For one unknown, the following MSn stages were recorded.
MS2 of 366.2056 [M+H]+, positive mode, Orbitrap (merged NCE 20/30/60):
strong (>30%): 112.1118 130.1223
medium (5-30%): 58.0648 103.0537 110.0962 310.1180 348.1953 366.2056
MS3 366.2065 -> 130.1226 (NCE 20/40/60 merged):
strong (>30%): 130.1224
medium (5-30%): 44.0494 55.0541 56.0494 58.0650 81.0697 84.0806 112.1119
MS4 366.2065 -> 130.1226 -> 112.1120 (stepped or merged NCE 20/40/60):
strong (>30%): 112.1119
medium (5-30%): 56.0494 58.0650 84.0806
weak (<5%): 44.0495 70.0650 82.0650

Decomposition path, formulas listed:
C23H28NO3+ -(C16H12O2)-> C7H16NO+ -(H2O)-> C7H14N+
{"formula": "C23H27NO3", "smiles": "CN1CCCCC1COC(=O)C1(O)c2ccccc2CCc2ccccc21"}
